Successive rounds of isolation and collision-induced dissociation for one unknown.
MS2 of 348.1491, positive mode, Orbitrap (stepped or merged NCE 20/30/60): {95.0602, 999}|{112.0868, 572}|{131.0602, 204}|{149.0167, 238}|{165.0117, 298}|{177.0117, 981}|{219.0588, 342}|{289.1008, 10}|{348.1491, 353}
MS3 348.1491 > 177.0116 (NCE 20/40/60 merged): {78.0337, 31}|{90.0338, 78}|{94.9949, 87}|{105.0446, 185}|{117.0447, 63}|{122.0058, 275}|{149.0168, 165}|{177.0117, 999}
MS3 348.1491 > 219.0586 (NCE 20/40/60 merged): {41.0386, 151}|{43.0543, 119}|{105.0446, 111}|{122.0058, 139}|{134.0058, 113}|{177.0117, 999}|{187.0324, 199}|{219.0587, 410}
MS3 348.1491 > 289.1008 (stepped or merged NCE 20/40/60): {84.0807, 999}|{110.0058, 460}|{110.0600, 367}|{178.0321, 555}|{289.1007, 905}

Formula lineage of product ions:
C16H22N5O2S+ -(C8H17N3O)-> C8H5N2OS+
C16H22N5O2S+ -(C5H11N3O)-> C11H11N2OS+
Precursor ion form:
[M+H]+
Empirical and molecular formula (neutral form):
C16H21N5O2S
Enter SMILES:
CCCCNc1cc(C#N)ccc1S(=O)(=O)NCCc1cn[nH]c1
